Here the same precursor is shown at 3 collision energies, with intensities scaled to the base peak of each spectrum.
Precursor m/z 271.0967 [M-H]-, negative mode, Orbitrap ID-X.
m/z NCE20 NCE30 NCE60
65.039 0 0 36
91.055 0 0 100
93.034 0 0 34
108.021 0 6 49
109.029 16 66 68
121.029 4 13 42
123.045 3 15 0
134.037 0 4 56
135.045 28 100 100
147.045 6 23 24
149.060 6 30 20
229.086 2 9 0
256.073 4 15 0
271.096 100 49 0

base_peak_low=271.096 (C16H15O4-); base_peak_high=91.055 (C7H7-)
{"fragments": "256.073 C15H12O4-; 149.060 C9H9O2-; 147.045 C9H7O2-; 135.045 C8H7O2-; 134.037 C8H6O2-; 123.045 C7H7O2-; 121.029 C7H5O2-; 109.029 C6H5O2-", "formula": "C16H16O4", "np_class": "Shikimates and Phenylpropanoids > Isoflavonoids > Isoflavanones", "name": "(-)-Vestitol", "smiles": "COc1ccc(C2COc3cc(O)ccc3C2)c(O)c1", "reported_from": "Glycyrrhiza uralensis, Wisteria brachybotrys, among others"}
